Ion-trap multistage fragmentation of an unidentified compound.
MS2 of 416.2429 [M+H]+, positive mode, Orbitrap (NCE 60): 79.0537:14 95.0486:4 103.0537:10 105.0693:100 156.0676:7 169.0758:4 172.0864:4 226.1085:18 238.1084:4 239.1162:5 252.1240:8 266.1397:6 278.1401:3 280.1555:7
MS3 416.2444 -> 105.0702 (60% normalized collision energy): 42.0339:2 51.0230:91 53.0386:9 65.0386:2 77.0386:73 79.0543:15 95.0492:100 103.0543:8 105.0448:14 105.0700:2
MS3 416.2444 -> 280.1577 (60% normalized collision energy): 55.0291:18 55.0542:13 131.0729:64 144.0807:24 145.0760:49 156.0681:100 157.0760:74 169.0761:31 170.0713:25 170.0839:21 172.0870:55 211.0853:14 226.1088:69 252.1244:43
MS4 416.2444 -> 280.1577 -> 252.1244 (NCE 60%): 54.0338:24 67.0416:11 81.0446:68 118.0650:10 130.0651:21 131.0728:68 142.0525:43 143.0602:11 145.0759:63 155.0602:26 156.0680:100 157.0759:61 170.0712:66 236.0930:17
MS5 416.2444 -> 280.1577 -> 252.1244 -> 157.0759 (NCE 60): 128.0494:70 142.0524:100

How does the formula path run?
C25H30N5O+ -(C17H21N5O)-> C8H9+
C25H30N5O+ -(C9H12O)-> C16H18N5+ -(C2H4)-> C14H14N5+ -(C4H5N3)-> C10H9N2+
formula: C25H29N5O
smiles: COCC1CCN(c2nnc(-c3cn(C)c4ccccc34)n2CCc2ccccc2)C1
